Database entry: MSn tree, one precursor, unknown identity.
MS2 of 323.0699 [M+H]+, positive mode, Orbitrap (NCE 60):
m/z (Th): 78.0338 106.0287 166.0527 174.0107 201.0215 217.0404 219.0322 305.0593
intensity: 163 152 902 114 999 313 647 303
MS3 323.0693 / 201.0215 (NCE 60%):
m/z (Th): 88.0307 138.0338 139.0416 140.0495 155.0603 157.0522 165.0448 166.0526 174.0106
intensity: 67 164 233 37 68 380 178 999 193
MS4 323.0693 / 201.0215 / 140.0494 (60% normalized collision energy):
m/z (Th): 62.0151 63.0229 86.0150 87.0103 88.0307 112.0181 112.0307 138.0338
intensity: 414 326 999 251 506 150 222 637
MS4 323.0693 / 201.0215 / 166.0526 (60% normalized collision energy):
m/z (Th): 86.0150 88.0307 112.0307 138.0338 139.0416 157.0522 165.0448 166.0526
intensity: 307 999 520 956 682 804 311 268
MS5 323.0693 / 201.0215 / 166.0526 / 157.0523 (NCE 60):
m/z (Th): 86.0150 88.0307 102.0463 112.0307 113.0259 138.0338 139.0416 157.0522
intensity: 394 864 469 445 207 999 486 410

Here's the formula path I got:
C17H12ClN4O+, minus C6H6N2O gives C11H6ClN2+, minus CClN gives C10H6N+
C17H12ClN4O+, minus C6H6N2O gives C11H6ClN2+, minus Cl gives C11H6N2+
1. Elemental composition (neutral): C17H11ClN4O
2. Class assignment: Pyridoindoles
3. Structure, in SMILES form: O=C(Nc1cc(Cl)cc2c1[nH]c1cnccc12)c1cccnc1
